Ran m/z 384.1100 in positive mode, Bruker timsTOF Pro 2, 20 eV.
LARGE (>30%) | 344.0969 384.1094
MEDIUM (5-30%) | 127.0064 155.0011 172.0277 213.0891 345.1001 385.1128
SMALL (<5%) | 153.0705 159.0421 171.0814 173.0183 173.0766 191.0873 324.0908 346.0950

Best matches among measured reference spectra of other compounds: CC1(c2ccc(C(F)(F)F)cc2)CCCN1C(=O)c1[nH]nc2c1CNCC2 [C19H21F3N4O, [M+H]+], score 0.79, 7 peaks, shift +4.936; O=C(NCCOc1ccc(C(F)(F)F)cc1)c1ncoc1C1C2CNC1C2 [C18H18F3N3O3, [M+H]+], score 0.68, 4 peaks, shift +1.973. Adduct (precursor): [M+H]+. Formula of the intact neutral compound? C18H17ClF3N3O. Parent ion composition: C18H18ClF3N3O+. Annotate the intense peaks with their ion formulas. 344.0969 C18H16ClFN3O+, 213.0891 C12H12F3+, 172.0277 C6H7ClN3O+, 159.0421 C8H6F3+, 155.0011 C6H4ClN2O+. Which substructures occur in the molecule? amide; benzene ring; pyrimidine; trifluoromethyl; aryl chloride. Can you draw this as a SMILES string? Cc1ncc(Cl)c(C(=O)NC2CCCC2c2ccccc2C(F)(F)F)n1.
